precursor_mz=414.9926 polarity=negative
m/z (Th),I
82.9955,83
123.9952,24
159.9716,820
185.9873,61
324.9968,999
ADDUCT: [M+HCOO]-
FORMULA: C15H12Cl2N2O3S
SMILES: O=C(NCC1CN(c2ccc(Cl)c(Cl)c2)C(=O)O1)c1cccs1
INSTRUMENT: Orbitrap ID-X
COLLISION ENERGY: NCE 15/20/60 merged
